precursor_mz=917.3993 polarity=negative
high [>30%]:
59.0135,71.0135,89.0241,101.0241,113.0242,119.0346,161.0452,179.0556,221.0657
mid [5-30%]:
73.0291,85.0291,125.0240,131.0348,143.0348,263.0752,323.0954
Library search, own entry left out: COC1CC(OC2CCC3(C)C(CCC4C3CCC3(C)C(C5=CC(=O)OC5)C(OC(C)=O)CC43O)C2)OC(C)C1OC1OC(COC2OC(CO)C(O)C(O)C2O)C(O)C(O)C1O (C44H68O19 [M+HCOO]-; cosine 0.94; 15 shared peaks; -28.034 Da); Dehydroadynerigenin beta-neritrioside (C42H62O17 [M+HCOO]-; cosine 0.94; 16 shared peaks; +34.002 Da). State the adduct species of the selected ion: [M+HCOO]-. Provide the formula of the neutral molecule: C42H64O19. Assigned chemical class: Steroid lactones. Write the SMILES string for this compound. COC1C(O)C(OC2CCC3(C=O)C(CCC4C3CCC3(C)C(C5=CC(=O)OC5)CCC43O)C2)OC(C)C1OC1OC(COC2OC(CO)C(O)C(O)C2O)C(O)C(O)C1O. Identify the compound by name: Thevetin A. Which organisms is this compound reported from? Thevetia peruviana, Thevetia neriifolia. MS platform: Orbitrap ID-X. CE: merged NCE 20/30/60.
